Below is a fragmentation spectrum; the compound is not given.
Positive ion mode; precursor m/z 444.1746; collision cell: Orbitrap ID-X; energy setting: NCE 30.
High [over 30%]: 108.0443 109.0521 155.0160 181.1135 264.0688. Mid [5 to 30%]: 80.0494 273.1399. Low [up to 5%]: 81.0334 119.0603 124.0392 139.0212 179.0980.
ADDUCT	[M+H]+
FORMULA	C23H26FN3O3S
GROUPS	tertiary amine, aniline nitrogen, sulfonamide, benzene ring, piperazine, furan, aryl fluoride
SMILES	Cc1ccc(S(=O)(=O)NCC(c2ccco2)N2CCN(c3ccccc3F)CC2)cc1
